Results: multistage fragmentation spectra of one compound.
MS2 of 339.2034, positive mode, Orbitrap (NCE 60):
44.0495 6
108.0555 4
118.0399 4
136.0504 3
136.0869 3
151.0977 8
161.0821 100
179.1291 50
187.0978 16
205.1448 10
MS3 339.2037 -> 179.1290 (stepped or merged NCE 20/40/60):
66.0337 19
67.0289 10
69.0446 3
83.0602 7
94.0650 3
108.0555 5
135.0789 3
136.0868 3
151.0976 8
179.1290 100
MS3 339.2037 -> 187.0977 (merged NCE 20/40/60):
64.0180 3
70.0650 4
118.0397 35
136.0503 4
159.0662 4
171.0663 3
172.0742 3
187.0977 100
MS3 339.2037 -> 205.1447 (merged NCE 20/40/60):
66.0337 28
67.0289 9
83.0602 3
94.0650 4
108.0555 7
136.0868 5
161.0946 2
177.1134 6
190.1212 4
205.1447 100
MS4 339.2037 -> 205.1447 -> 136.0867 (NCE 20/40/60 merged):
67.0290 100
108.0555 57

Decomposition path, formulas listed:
C17H23N8+ -(C8H8N4)-> C9H15N4+
C17H23N8+ -(C7H12N4)-> C10H11N4+
C17H23N8+ -(C6H6N4)-> C11H17N4+ -(C4H7N)-> C7H10N3+
In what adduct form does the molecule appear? [M+H]+. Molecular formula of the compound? C17H22N8. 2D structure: CCNc1cc(C)nc(N2CCN(c3ncnc4[nH]ccc34)CC2)n1. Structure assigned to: N-ethyl-6-methyl-2-(4-{7H-pyrrolo[2,3-d]pyrimidin-4-yl}piperazin-1-yl)pyrimidin-4-amine.
